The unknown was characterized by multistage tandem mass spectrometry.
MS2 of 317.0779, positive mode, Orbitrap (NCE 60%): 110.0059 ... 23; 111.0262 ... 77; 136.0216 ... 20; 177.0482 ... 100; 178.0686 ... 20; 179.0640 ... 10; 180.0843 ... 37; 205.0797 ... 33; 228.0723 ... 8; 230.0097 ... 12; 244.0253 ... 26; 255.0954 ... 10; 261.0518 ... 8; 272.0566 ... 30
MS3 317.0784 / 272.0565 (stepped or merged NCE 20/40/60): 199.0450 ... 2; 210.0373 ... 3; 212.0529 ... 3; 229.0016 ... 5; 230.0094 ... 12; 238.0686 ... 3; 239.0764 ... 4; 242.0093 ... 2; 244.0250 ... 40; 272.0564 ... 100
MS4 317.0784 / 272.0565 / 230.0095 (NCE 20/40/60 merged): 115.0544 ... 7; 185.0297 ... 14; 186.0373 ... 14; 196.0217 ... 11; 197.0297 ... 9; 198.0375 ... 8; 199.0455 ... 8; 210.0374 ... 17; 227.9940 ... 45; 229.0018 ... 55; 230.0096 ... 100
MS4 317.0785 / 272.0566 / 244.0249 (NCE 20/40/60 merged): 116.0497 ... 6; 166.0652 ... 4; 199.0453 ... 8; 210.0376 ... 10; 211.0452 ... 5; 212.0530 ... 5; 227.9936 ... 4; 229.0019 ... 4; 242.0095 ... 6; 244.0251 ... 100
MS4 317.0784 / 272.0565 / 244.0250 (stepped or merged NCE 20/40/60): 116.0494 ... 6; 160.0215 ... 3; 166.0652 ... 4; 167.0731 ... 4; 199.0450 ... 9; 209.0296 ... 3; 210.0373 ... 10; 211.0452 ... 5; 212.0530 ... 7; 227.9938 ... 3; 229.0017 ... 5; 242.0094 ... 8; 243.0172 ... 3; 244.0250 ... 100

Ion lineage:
C16H17N2OS2+, minus CH3NO gives C15H14NS2+, minus C3H6 gives C12H8NS2+
C16H17N2OS2+, minus CH3NO gives C15H14NS2+, minus C2H4 gives C13H10NS2+
C16H17N2OS2+, minus CH3NO gives C15H14NS2+, minus C2H4 gives C13H10NS2+
How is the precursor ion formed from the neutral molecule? [M+H]+. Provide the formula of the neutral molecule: C16H16N2OS2. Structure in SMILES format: CC1N=C(c2cccs2)c2c(sc3c2CCCC3)NC1=O.
